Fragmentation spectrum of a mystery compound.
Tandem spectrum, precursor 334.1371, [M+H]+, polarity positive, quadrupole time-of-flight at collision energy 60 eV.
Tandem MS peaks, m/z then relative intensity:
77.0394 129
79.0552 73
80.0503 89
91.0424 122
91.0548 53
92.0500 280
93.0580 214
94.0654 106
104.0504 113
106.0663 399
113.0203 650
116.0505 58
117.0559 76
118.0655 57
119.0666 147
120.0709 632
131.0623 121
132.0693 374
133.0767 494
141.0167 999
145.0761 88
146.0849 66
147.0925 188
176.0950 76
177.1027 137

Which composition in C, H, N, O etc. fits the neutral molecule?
C17H17F2N3O2
What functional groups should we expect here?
amide; aniline nitrogen; benzene ring; pyridine; morpholine; aryl fluoride
Please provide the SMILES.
O=C(NCc1cccc(N2CCOCC2)n1)c1cc(F)ccc1F
What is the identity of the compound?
2,5-difluoro-N-{[6-(morpholin-4-yl)pyridin-2-yl]methyl}benzamide
